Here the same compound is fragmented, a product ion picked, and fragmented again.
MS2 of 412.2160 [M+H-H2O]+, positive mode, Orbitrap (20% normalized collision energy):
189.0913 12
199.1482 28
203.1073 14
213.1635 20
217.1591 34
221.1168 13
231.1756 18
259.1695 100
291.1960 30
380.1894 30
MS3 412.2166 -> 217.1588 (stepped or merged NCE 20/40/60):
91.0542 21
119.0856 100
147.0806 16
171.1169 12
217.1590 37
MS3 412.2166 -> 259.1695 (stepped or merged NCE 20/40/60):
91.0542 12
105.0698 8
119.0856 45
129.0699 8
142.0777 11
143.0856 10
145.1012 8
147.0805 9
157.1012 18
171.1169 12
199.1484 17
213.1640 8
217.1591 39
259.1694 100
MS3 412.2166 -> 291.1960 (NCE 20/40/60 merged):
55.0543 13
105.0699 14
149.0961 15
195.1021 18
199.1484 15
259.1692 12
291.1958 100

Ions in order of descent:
C21H34NO5S+ -(C4H11NO3S)-> C17H23O2+
C21H34NO5S+ -(C3H7NO2S)-> C18H27O3+
Question: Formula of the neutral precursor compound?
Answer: C21H35NO6S
Question: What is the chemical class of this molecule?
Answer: Phenylpropanoids and polyketides / Macrolides and analogues
Question: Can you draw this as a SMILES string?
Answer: C1(C)(O)C=CC(OC)C(C)=CCCC(C)C(C)OC(=O)CC1SCC(N)C(=O)O
